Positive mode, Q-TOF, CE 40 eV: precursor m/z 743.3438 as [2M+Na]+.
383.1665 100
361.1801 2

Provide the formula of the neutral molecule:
C16H23F3N4O2
Looking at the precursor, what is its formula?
C32H46F6N8NaO4+
Exercise: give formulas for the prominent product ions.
383.1665 C16H23F3N4NaO2+
Count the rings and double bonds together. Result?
6
